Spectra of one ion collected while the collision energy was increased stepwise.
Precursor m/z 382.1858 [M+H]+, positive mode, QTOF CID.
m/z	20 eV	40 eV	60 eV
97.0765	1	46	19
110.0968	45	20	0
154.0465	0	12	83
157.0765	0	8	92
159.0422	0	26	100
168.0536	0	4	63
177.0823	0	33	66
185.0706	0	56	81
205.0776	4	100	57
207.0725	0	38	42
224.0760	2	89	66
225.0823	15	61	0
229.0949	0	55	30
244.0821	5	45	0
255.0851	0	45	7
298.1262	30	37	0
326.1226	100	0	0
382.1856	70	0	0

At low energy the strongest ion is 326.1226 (C14H15F3N5O+), but at high energy 159.0422 (C8H6F3+) outgrows it.
Deduce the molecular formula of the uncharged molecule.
C18H22F3N5O
Proper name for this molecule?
4-[(1-tert-butyl-1H-1,2,3-triazol-4-yl)methyl]-3-[2-(trifluoromethyl)phenyl]piperazin-2-one
Give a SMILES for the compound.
CC(C)(C)n1cc(CN2CCNC(=O)C2c2ccccc2C(F)(F)F)nn1
